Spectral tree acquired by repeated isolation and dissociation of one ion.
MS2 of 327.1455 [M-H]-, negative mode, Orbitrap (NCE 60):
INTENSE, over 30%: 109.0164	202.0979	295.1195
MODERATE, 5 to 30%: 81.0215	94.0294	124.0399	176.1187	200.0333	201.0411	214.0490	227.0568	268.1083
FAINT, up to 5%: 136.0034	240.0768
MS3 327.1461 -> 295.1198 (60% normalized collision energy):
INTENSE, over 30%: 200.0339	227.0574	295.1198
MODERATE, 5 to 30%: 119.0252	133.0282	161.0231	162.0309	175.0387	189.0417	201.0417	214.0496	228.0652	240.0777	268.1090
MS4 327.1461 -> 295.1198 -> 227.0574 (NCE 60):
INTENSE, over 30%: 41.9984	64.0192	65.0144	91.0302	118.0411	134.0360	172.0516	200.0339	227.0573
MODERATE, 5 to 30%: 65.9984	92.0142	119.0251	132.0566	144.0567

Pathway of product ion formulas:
C17H19N4O3- -(CH4O)-> C16H15N4O2- -(C5H8)-> C11H7N4O2-
formula: C17H20N4O3
smiles: COc1cc[nH]c(=O)c1C(=O)Nc1cc(C2CC3CCC2C3)[nH]n1
